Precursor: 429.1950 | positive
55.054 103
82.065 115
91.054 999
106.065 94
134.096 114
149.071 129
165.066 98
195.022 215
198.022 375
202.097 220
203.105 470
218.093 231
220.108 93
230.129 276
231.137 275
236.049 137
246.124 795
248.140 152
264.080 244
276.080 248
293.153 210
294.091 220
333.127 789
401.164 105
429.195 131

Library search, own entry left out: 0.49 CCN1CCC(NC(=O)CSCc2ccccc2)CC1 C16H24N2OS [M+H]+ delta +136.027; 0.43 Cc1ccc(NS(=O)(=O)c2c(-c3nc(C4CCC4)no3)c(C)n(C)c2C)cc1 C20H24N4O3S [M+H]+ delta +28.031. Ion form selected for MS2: [M+H]+. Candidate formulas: C14H24N10O6 (-0.7 ppm), C22H28N4O3S (-1.1 ppm), C19H34F2O4S2 (+2.5 ppm), C19H29FN4O4S (-3.8 ppm), C16H33ClN4O5S (+4.0 ppm); 75 CHNOPSFCl formulas within 5 ppm. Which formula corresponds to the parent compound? C22H28N4O3S. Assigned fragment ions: 264.080 C12H14N3O2S+, 230.129 C13H16N3O+, 91.054 C7H7+. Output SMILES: CCN(Cc1ccccc1)S(=O)(=O)c1c(C)c(-c2nnc(C3CCC3)o2)n(C)c1C. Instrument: Orbitrap ID-X. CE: NCE 45%.
